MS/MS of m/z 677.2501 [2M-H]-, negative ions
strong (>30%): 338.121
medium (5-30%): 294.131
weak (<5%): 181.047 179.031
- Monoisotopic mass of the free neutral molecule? 339.1282
- Which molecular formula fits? C17H19F2NO4
- What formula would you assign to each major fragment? 338.121 C17H18F2NO4-, 294.131 C16H18F2NO2-
- Enter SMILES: O=C(O)CN(C(=O)C1CC1c1ccc(F)c(F)c1)C1CCOCC1
- What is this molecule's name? 2-{1-[2-(3,4-difluorophenyl)cyclopropyl]-N-(oxan-4-yl)formamido}acetic acid
- Instrument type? Bruker timsTOF Pro 2
- Energy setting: 40 eV
- Collision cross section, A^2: 249.8
